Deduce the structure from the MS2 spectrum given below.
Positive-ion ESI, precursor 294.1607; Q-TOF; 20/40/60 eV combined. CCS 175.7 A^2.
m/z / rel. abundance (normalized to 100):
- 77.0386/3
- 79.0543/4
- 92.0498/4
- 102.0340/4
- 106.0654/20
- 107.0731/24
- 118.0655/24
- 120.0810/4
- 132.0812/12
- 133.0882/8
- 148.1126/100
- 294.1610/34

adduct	[M+H]+
neutral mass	293.1528
precursor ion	C18H20N3O+
fragments	148.1126 C10H14N+, 107.0731 C7H9N+, 106.0654 C7H8N+
diagnostic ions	77.0386 = phenyl
formula	C18H19N3O
rdbe	11
groups	amide; nitrile; benzene ring; pyridine
smiles	Cc1cccnc1C(NC(=O)c1cccc(C#N)c1)C(C)C
